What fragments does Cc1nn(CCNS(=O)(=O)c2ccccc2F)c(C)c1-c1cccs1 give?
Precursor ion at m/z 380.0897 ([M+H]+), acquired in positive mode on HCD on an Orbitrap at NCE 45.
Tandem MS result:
> 30 %: 158.9908 [C6H4FO2S+], 179.0636 [C9H11N2S+]
5–30 %: 123.0351, 178.0560 [C9H10N2S+], 191.0636 [C10H11N2S+], 202.0331 [C8H9FNO2S+], 205.0794 [C11H13N2S+], 380.0893 [C17H19FN3O2S2+]
≤ 5 %: 111.0238, 113.0393, 192.0714 [C10H12N2S+], 219.0821
